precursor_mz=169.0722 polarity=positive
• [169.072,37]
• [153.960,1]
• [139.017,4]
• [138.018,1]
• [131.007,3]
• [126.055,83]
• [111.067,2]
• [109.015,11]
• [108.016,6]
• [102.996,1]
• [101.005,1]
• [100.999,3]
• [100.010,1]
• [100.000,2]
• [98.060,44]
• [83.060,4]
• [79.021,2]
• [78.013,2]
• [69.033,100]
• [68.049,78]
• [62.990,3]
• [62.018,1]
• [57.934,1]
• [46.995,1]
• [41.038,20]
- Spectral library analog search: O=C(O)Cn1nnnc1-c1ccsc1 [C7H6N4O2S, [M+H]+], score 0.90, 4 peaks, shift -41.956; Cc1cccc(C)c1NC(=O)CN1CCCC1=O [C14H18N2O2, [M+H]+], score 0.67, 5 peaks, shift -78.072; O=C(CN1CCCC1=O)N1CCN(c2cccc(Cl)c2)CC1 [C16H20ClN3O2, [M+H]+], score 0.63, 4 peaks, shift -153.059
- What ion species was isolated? [M+H]+
- Monoisotopic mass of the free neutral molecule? 168.0647
- Assigned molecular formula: C6H8N4O2
- Any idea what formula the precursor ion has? C6H9N4O2+
- Annotate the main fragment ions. 109.015 C3HN4O+; 41.038 C3H5+
- Translate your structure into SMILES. O=C(O)Cn1nnnc1C1CC1
- Proposed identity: 2-(5-cyclopropyl-1H-1,2,3,4-tetrazol-1-yl)acetic acid
- MS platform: Orbitrap ID-X, MSn scans merged into one pseudo-MS2
- Collision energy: stepped or merged NCE 20/30/40/60
